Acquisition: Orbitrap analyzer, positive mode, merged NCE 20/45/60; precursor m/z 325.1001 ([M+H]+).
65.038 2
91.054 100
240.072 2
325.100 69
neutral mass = 324.0932
candidate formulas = C15H20ClF3S (+0.6 ppm), C7H16ClF3N6O3 (+1.2 ppm), C18H16N2O2S (-1.3 ppm), C12H18ClF5O2 (+3.9 ppm), C10H15ClF2N6O2 (+4.7 ppm); 36 CHNOPSFCl formulas within 5 ppm
formula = C18H16N2O2S
fragments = 91.054 C7H7+
diagnostic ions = 91.054 = benzyl/tropylium
smiles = c12ccccc1nc(SC1CCOC1=O)n2Cc1ccccc1
